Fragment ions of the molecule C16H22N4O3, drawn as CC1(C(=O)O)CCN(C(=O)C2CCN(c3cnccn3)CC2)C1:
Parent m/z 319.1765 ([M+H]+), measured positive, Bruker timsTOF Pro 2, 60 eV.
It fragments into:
n  m/e  abundance  annotation
1  79.0301  38  C4H3N2+
2  81.0459  8  C4H5N2+
3  82.0664  12  C5H8N+
4  84.0815  6  C5H10N+
5  92.0511  5  C6H6N+
6  96.0559  10  C4H6N3+
7  107.0614  8  C6H7N2+
8  108.0563  100  C5H6N3+
9  112.0768  8  C6H10NO+
10  119.0619  13  C7H7N2+
11  120.0577  8  C6H6N3+
12  133.0753  5
13  134.0720  63  C7H8N3+
14  147.0796  7
15  160.0882  21  C9H10N3+
16  162.1029  28  C9H12N3+
CCS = 174.3
